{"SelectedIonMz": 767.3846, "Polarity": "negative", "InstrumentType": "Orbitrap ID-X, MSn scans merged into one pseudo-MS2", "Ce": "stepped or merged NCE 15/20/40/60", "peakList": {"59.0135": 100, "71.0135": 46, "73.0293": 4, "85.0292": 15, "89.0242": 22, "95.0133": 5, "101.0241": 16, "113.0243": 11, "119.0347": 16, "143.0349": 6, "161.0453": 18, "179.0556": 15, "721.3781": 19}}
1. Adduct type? [M+HCOO]-
2. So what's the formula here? C38H58O13
3. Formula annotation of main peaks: 721.3781 C38H57O13-, 161.0453 C6H9O5-, 89.0242 C3H5O3-, 71.0135 C3H3O2-, 59.0135 C2H3O2-
4. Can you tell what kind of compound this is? Lipids and lipid-like molecules > Prenol lipids > Triterpenoids
5. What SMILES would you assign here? CC(=O)OC1C(O)CC2(C)C(CCC3(C)C2CC=C2C4C5(CCC(COC6OC(CO)C(O)C(O)C6O)(OC5=O)C4(C)O)C(O)CC23C)C1(C)C
